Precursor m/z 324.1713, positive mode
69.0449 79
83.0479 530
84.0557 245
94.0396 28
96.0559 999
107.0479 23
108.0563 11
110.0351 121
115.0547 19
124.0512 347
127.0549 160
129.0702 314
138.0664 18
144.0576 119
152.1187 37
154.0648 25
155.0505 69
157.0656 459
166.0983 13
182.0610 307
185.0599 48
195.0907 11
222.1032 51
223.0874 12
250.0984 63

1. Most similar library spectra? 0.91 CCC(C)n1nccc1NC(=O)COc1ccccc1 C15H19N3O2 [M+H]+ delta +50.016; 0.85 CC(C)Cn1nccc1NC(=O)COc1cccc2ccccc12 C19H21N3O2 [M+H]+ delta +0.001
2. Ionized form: [M+H]+
3. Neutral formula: C19H21N3O2
4. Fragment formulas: 182.0610 C12H8NO+; 157.0656 C11H9O+; 129.0702 C10H9+; 124.0512 C5H6N3O+; 96.0559 C4H6N3+
5. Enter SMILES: CC(C)Cn1nccc1NC(=O)COc1ccc2ccccc2c1
6. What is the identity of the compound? N-[1-(2-methylpropyl)-1H-pyrazol-5-yl]-2-(naphthalen-2-yloxy)acetamide
7. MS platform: Bruker timsTOF Pro 2
8. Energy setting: 40 eV
9. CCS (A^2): 175.4
